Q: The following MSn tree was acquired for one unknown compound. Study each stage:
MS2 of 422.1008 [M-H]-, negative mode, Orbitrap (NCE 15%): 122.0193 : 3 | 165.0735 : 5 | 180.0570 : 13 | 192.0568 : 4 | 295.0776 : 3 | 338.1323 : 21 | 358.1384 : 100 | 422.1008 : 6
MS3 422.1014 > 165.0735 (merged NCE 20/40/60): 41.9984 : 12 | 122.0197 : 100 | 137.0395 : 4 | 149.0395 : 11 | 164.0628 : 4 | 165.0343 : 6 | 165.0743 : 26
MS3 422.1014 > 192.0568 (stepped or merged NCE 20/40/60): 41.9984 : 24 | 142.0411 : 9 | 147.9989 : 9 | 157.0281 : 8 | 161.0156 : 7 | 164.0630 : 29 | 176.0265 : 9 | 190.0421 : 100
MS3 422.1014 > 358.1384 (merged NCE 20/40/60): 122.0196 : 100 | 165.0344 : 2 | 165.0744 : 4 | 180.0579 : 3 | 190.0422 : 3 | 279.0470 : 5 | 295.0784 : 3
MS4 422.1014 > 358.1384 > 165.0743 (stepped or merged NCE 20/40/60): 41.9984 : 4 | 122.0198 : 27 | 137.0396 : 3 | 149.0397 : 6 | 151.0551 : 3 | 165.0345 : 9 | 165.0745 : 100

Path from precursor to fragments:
C19H21FN3O3S2- -(C9H8FN3O3S)-> C10H13S-
C19H21FN3O3S2- -(O2S)-> C19H21FN3OS- -(C9H8FN3O)-> C10H13S-
- Predicted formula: C19H22FN3O3S2
- Resolved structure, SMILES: CC(C)Sc1ccc(CC(=O)Nc2cc3c(cc2F)N(C)S(=O)(=O)N3C)cc1
